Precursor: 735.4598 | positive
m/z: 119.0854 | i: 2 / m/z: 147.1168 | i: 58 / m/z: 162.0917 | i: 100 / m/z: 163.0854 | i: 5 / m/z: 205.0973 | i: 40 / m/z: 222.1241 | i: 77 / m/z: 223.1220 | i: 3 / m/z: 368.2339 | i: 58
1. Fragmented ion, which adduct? [2M+H]+
2. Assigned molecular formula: C22H29N3O2
3. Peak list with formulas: 368.2339 C22H30N3O2+, 222.1241 C11H16N3O2+, 162.0917 C10H12NO+
4. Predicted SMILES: CC(=O)Nc1cccc(C(C)NC(=O)NC(C)c2ccc(C(C)C)cc2)c1
5. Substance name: N-(3-{1-[({1-[4-(propan-2-yl)phenyl]ethyl}carbamoyl)amino]ethyl}phenyl)acetamide
6. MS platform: Bruker timsTOF Pro 2
7. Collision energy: 20/40/60 eV combined
8. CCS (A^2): 278.6
